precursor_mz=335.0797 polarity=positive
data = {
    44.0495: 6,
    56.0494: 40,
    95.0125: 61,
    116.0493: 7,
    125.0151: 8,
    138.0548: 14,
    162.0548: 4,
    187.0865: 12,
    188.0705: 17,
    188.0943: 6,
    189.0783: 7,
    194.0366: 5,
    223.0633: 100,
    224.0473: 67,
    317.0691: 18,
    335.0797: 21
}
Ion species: [M+H]+. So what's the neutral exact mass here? 334.0720. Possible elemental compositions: C15H15FN4S2 (+0.6 ppm), C16H15ClN2O4 (+1.2 ppm), C9H21Cl2N4O3P (-1.2 ppm), C14H11F5N2O2 (-4.9 ppm); 46 CHNOPSFCl formulas within 5 ppm. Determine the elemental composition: C16H15ClN2O4. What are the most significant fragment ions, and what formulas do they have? 224.0473 C11H11ClNO2+; 223.0633 C11H12ClN2O+; 95.0125 C5H3O2+. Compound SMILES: c1cocc1C(=O)NCCN1Cc2cc(Cl)ccc2OCC1=O. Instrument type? Orbitrap ID-X, MSn scans merged into one pseudo-MS2. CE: NCE 20/30/40/60 merged.
